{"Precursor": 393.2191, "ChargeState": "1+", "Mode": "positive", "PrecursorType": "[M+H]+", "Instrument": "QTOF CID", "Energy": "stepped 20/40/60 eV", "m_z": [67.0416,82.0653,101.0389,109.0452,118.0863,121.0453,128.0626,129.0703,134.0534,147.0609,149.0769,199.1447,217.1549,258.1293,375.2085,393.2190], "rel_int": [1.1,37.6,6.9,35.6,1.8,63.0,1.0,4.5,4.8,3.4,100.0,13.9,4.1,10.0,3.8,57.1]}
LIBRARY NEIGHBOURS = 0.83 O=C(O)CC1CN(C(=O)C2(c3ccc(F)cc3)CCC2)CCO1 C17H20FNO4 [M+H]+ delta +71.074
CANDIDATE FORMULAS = C22H33O4P (+0.5 ppm), C21H29FN2O4 (+1.8 ppm), C29H28O (-5.6 ppm), C19H37ClN2S2 (+8.0 ppm); 61 CHNOPSFCl formulas within 10 ppm
FORMULA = C21H29FN2O4
FRAGMENTS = 258.1293 C16H17FNO+; 199.1447 C10H19N2O2+; 149.0769 C10H10F+; 134.0534 C9H7F+; 121.0453 C8H6F+; 109.0452 C7H6F+; 101.0389 C8H5+; 82.0653 C5H8N+
SMILES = CC(C)C(O)C(=O)NCC1(O)CCN(C(=O)C2(c3ccc(F)cc3)CCC2)C1
